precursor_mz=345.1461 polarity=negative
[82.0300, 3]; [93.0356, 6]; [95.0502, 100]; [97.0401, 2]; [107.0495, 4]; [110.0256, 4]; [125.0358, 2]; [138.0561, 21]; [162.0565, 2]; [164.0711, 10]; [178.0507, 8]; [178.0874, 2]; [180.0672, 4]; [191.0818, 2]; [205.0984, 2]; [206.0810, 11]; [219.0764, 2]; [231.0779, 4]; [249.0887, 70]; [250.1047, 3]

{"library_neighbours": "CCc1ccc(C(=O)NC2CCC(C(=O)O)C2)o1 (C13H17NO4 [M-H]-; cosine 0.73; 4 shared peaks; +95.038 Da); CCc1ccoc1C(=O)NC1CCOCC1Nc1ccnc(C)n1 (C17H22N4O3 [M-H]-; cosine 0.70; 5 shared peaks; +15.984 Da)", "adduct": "[M-H]-", "formula": "C18H22N2O5", "fragments": "249.0887 C12H13N2O4-, 231.0779 C12H11N2O3-, 206.0810 C11H12NO3-, 178.0507 C9H8NO3-, 164.0711 C9H10NO2-, 138.0561 C7H8NO2-, 95.0502 C6H7O-, 93.0356 C6H5O-", "smiles": "Cc1cc(C)c(C(=O)NC2COCC2NC(=O)c2oc(C)cc2C)o1", "instrument": "Bruker timsTOF Pro 2", "collision_energy": "40 eV", "ccs": "188.0"}
